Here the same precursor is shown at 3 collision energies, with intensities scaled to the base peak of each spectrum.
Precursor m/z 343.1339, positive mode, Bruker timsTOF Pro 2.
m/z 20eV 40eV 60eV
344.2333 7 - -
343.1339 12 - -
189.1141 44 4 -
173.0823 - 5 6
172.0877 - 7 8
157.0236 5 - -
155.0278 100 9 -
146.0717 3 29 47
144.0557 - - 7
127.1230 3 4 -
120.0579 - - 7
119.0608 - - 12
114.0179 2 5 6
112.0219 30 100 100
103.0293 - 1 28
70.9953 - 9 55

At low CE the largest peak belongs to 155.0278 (C6H7N2OS+); by high CE, 112.0219 (C5H6NS+) is largest.
Adduct	[M+H]+
Fragments	189.1141 C10H13N4+; 155.0278 C6H7N2OS+; 146.0717 C8H8N3+; 119.0608 C7H7N2+; 112.0219 C5H6NS+; 103.0293 C6H3N2+
Formula	C16H18N6OS
Smiles	Cc1nc(CNC(=O)N2CCN(c3cc(C#N)ccn3)CC2)cs1
